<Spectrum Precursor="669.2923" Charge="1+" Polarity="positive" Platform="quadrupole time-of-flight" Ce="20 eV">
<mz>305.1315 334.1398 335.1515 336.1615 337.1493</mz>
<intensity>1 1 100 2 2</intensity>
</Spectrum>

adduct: [2M+H]+
formula: C19H18N4O2
rdbe: 13
